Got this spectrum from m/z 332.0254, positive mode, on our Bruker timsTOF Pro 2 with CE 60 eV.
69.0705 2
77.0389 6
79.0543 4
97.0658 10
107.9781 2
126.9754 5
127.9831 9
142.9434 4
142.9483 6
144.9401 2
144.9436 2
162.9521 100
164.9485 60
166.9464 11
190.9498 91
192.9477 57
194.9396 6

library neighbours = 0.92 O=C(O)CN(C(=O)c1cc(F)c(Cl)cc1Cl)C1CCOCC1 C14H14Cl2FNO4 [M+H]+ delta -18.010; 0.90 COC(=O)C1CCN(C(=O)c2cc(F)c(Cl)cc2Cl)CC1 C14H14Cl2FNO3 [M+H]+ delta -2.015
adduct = [M+H-NH3]+
neutral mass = 348.0444
formula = C14H15Cl2FN2O3
rdbe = 7
name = 4-{[(2,4-dichloro-5-fluorophenyl)formamido]methyl}oxane-4-carboxamide
smiles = C1(CNC(=O)c2cc(F)c(Cl)cc2Cl)(C(N)=O)CCOCC1
